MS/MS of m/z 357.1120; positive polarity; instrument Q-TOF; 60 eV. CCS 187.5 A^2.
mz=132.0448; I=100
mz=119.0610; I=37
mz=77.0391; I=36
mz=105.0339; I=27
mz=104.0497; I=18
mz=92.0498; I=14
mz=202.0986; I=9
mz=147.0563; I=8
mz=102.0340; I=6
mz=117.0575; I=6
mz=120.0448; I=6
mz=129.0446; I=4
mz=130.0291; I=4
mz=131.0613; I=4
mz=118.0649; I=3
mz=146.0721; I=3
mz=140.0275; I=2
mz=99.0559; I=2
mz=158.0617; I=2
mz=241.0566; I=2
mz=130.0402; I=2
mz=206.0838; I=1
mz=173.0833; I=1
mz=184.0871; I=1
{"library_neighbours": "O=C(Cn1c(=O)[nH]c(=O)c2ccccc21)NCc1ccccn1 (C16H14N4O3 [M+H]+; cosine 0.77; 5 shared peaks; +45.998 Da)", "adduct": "[M+H]+", "formula": "C18H17ClN4O2", "rdbe": "12", "groups": "amide, aniline nitrogen, benzene ring, aryl chloride", "smiles": "CCc1nnc(CNc2ccccc2C(=O)Nc2ccc(Cl)cc2)o1"}
